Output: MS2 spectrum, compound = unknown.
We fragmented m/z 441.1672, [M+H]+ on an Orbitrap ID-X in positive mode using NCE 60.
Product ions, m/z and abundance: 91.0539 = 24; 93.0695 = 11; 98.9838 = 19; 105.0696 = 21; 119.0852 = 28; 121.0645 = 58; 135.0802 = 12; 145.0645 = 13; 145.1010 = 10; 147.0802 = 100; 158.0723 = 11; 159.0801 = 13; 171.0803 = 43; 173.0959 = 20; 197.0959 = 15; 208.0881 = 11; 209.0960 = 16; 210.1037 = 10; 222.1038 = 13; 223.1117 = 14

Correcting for [M+H]+, the parent compound comes out at 441.1672 - 1.0073 = 440.1599 Da.
5 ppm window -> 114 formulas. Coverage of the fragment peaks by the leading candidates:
C26H23F3O3 0.0 ppm, 96%
C21H29O8P -0.2 ppm, 100%
C24H20N6O3 +0.5 ppm, 96%
C20H25FN2O8 +1.0 ppm, 96%
m/z 98.9838 cannot arise from C26H23F3O3, but from C21H29O8P it is readily H4O4P+.
Fragment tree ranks C21H29O8P first (-0.2 ppm, RDBE 8).
Breaking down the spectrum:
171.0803 C12H11O+, loss of C9H19O7P
147.0802 C10H11O+, loss of C11H19O7P
121.0645 C8H9O+, loss of C13H21O7P
119.0852 C9H11+, loss of C12H19O8P
91.0539 C7H7+, loss of C14H23O8P
Identified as Prednisolone phosphate (C21H29O8P); SMILES: CC12C=CC(=O)C=C1CCC1C2C(O)CC2(C)C1CCC2(O)C(=O)COP(=O)(O)O
Class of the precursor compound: Steroids and steroid derivatives / Pregnane steroids
